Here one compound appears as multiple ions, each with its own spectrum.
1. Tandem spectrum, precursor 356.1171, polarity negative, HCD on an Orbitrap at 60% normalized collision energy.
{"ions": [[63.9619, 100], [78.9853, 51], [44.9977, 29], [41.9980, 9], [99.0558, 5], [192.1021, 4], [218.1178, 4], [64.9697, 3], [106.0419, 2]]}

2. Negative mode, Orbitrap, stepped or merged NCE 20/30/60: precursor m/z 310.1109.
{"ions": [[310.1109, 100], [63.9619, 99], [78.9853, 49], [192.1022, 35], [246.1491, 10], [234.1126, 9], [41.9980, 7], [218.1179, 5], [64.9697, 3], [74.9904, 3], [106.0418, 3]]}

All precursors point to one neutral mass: 311.1189 from 356.1171 as [M+HCOO]-; 311.1182 from 310.1109 as [M-H]-.
FORMULA: C15H21NO4S
FRAGMENTS: from the [M-H]- precursor, 246.1491 C15H20NO2-, 192.1022 C11H14NO2-, 78.9853 CH3O2S-, 63.9619 O2S-, 41.9980 CNO-
SMILES: CCCCOc1ccc(C(=O)NC2CCS(=O)(=O)C2)cc1
